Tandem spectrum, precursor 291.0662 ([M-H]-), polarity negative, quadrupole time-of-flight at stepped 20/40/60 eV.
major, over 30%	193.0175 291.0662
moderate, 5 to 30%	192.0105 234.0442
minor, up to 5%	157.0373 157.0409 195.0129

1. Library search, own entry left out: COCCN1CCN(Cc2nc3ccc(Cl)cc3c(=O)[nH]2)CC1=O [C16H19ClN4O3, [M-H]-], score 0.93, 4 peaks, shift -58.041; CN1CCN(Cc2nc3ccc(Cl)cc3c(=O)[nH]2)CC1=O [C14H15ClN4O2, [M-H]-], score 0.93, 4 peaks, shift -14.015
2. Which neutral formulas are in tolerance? C13H13ClN4O2 (+2.6 ppm), C7H15ClF2N4O4 (-5.2 ppm), C7H14F2N2O8 (+5.7 ppm), C8H19ClFN2O4P (-6.9 ppm); 56 CHNOPSFCl formulas within 10 ppm
3. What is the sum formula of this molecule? C13H13ClN4O2
4. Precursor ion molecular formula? C13H12ClN4O2-
5. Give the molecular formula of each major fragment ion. 234.0442 C11H9ClN3O-; 193.0175 C9H6ClN2O-
6. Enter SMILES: C1CNC(=O)CN1Cc1nc2ccc(Cl)cc2c(=O)[nH]1
